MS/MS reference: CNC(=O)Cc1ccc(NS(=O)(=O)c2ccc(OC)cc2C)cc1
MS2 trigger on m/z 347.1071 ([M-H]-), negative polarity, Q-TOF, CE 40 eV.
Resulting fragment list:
- abundant (above 30% of base peak): 210.092, 268.122
- less abundant (5-30%): 151.993 [C7H4O2S-], 162.080 [C9H10N2O-], 171.012 [C7H7O3S-], 185.027 [C8H9O3S-], 195.070, 228.103, 267.114, 275.062, 347.109 [C17H19N2O4S-]
- low abundance (below 5%): 106.043 [C7H6O-], 120.046, 121.066 [C8H9O-], 122.037, 131.050 [C9H7O-], 133.064 [C9H9O-], 183.081, 253.098, 332.082 [C16H16N2O4S-]
